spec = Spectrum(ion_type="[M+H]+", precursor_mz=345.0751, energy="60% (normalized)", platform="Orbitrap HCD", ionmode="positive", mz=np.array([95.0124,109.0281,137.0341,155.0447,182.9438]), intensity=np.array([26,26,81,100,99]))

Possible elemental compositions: C16H13ClN4O3 (+0.6 ppm), C12H17ClF3N2O2P (+2.9 ppm), C10H14F2N2O9 (+3.2 ppm), C12H6F2N10O (-4.6 ppm), C11H21O8PS (-4.8 ppm); 58 CHNOPSFCl formulas within 5 ppm
Write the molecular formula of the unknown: C16H13ClN4O3
Which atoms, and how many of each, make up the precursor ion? C16H14ClN4O3+
Substructure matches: amide, benzene ring, aryl chloride
Proposed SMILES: Cn1nc(C(=O)NCc2cc(-c3ccc(Cl)cc3)on2)ccc1=O
